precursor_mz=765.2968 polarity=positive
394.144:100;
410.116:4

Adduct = [2M+Na]+
Formula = C21H22FNO4
Instrument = Bruker timsTOF Pro 2
Collision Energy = 20 eV
Ccs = 252.2
